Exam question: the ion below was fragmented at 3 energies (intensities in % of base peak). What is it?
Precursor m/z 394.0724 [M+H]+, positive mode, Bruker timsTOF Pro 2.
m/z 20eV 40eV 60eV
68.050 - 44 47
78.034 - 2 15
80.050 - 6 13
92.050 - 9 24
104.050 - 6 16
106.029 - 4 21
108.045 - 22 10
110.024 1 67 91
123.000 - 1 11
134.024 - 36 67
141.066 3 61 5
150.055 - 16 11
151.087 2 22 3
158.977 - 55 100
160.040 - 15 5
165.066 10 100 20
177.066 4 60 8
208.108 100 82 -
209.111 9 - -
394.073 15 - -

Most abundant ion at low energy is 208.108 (C10H14N3O2+); at high energy it is 158.977 (C7H5Cl2+).
Anyone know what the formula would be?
C18H17Cl2N3O3
Compound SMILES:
CNC(=O)c1ncoc1C1C2CC1N(C(=O)Cc1ccc(Cl)cc1Cl)C2
